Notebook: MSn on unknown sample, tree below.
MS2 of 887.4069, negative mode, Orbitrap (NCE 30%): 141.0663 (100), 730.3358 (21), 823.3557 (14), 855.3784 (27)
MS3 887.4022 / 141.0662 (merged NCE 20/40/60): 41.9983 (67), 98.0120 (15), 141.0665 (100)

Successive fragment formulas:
C49H53F2N8O6-, minus C43H44F2N6O4 gives C6H9N2O2-
- Ionization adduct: [M-H]-
- So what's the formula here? C49H54F2N8O6
- Predicted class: Benzenoids / Fluorenes
- Write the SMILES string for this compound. COC(=O)NC(C(=O)N1CC2(CC2)CC1c1ncc(-c2ccc3c(c2)C(F)(F)c2cc(-c4ccc5nc(C6C7CCC(C7)N6C(=O)C(NC(=O)OC)C(C)C)[nH]c5c4)ccc2-3)[nH]1)C(C)C
- Known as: Ledipasvir
